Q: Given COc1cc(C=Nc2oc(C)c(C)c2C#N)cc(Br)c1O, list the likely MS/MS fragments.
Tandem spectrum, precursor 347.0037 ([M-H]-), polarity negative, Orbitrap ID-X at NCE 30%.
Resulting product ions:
abundant (above 30% of base peak): 78.9180 [Br-]. less abundant (5-30%): 233.0373 331.9785 [C14H9BrN2O3-] 347.0018 [C15H12BrN2O3-].
